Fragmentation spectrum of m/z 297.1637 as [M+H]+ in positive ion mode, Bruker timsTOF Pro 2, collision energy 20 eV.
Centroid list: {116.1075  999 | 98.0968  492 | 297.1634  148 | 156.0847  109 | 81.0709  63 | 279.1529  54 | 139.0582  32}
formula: C15H24N2O2S
smiles: C(=O)(NCC(C)Cc1cccs1)NC1CCCCC1O
name: 1-(2-hydroxycyclohexyl)-3-[2-methyl-3-(thiophen-2-yl)propyl]urea
